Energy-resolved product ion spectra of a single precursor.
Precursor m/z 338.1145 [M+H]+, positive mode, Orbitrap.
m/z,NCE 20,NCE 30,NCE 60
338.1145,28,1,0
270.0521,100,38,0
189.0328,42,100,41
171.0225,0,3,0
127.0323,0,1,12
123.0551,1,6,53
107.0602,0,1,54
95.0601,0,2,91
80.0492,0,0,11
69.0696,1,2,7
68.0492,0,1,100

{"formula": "C13H18F3N3O2S", "smiles": "O=S(=O)(c1cnc2n1CCC2)N(CC(F)(F)F)C1CCCC1"}
